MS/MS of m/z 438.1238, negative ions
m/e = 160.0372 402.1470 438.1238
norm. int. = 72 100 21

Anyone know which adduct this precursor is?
[M+Cl]-
Anyone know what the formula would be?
C18H24F3N3O2S
What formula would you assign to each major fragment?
402.1470 C18H23F3N3O2S-
Which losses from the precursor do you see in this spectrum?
ClH (hydrogen chloride) to 402.1470
What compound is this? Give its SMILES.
O=C(NCC1(N2CCOCC2)CCSCC1)Nc1ccccc1C(F)(F)F
Instrument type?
Orbitrap ID-X
Which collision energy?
NCE 20%
